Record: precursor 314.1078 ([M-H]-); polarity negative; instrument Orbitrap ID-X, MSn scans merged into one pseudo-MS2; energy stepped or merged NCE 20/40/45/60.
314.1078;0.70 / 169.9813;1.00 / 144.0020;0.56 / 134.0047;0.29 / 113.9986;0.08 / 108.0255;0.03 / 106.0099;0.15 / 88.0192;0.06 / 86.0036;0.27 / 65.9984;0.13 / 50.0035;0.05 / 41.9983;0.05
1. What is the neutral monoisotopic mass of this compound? 315.1150
2. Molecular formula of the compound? C14H19ClFN3O2
3. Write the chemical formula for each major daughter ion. 169.9813 C7H2ClFNO-, 144.0020 C6H4ClFN-, 134.0047 C7HFNO-
4. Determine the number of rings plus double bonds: 6
5. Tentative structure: CC(O)CN1CCN(C(=O)Nc2cc(F)cc(Cl)c2)CC1
